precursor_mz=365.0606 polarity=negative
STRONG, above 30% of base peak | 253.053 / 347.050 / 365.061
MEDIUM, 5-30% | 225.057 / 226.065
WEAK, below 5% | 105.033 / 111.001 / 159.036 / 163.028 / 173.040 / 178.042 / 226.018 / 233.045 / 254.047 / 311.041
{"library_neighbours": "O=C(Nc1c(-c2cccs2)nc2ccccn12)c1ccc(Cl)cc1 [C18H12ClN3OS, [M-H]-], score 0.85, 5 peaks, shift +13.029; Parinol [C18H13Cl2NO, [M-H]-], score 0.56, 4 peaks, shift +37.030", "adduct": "[M-H]-", "neutral_mass": "366.0684", "formula": "C19H12ClFN4O", "smiles": "c1cc(Cl)ccc1C(=O)Nc1c(-c2ccc(F)cc2)nc2ncccn12", "name": "4-chloro-N-[2-(4-fluorophenyl)imidazo[1,2-a]pyrimidin-3-yl]benzamide", "instrument": "Bruker timsTOF Pro 2", "collision_energy": "40 eV", "ccs": "184.0"}
